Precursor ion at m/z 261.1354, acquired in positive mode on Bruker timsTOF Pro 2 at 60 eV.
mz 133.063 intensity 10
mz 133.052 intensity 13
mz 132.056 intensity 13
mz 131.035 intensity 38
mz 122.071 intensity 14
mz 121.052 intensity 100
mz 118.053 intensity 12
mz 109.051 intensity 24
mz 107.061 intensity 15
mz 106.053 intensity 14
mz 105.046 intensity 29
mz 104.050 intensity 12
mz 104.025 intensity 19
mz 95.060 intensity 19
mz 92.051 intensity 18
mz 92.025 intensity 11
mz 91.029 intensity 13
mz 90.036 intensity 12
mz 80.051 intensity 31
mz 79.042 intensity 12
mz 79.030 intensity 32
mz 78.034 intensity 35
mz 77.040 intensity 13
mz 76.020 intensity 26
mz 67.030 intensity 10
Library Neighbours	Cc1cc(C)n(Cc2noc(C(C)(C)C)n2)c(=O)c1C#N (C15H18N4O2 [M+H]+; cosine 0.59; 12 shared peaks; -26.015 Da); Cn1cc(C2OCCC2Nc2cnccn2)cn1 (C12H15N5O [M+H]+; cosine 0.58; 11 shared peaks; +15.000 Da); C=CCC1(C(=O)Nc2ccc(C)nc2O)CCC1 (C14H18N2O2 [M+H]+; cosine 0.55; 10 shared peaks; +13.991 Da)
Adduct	[M+H]+
Neutral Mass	260.1273
Candidate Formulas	C13H16N4O2 (+3.1 ppm), C10H20ClF3N2 (+5.4 ppm), C7H18F2N4O4 (-5.7 ppm), C8H17ClN8 (+6.4 ppm); 12 CHNOPSFCl formulas within 10 ppm
Formula	C13H16N4O2
Precursor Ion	C13H17N4O2+
Fragments	131.035 C6H3N4+; 121.052 C5H5N4+; 80.051 C5H6N+
Rdbe	8
Smiles	N#Cc1c(C2CC2)n[nH]c1NC(=O)COCC1CC1
